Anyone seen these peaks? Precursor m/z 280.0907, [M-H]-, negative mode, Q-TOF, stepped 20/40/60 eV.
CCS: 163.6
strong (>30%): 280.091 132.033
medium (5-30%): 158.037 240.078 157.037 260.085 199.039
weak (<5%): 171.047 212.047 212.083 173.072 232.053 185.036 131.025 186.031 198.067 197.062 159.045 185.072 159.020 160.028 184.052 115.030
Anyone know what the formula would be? C13H13F2N3O2. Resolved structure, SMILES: O=C(c1ccc2[nH]c(=O)[nH]c2c1)N(CC(F)F)C1CC1.
